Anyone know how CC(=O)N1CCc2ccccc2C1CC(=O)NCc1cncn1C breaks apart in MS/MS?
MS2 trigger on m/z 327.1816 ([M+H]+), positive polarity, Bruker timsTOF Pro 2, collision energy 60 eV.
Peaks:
abundant, over 30%:
95.0604, 132.0813
less abundant, 5 to 30%:
105.0699, 117.0574
low abundance, up to 5%:
83.0601, 110.0712, 115.0545
